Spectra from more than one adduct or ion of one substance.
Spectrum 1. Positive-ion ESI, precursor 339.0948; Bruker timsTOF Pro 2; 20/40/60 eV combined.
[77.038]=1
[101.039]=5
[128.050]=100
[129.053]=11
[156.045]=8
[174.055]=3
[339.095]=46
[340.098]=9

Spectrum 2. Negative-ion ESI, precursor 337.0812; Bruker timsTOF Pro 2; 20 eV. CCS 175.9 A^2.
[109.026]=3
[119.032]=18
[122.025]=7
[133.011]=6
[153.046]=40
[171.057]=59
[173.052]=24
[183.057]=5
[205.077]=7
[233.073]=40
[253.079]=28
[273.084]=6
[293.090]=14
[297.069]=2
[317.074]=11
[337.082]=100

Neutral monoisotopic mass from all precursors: 338.0875 from 339.0948 as [M+H]+; 338.0885 from 337.0812 as [M-H]-.
Q: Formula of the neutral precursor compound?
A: C16H13F3N2O3
Q: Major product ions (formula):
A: from the [M-H]- precursor, 293.090 C15H12F3N2O-; 253.079 C15H10FN2O-; 171.057 C10H7N2O-; 153.046 C10H5N2-; 119.032 C5H5F2O-
Q: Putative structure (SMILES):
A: O=C(O)C1CN(C(=O)c2ccc3ccccc3n2)CC1C(F)(F)F
Q: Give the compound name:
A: (3S,4S)-1-(quinoline-2-carbonyl)-4-(trifluoromethyl)pyrrolidine-3-carboxylic acid
